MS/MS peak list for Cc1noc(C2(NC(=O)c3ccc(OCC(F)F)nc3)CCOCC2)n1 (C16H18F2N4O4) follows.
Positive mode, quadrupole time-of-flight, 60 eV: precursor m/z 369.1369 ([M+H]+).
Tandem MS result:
66.034, int 84
83.029, int 84
92.031, int 91
93.021, int 175
94.029, int 415
95.013, int 292
107.037, int 75
118.046, int 319
122.024, int 694
130.046, int 71
158.042, int 566
186.037, int 1000
CCS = 187.9
